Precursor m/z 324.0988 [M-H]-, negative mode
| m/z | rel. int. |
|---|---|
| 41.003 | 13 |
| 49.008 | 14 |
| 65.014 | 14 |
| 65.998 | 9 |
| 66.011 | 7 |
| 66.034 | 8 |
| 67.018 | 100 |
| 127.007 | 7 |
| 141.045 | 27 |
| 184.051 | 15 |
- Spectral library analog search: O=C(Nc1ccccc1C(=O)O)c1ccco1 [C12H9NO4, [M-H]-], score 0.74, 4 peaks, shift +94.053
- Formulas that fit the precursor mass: C15H17F2N3OS (+0.1 ppm), C17H15N3O4 (-0.6 ppm), C9H17ClFN7O3 (-1.4 ppm), C13H19F3NO3P (+1.9 ppm); 30 CHNOPSFCl formulas within 5 ppm
- From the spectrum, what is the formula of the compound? C17H15N3O4
- What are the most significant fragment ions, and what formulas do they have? 67.018 C4H3O-; 66.034 C4H4N-; 49.008 C4H-; 41.003 C2HO-
- Which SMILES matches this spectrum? CCOC(=O)c1cnn(-c2ccccc2)c1NC(=O)c1ccco1
- What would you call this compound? ethyl 5-(2-furoylamino)-1-phenyl-1H-pyrazole-4-carboxylate
- MS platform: Orbitrap ID-X
- Which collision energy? 60% (normalized)
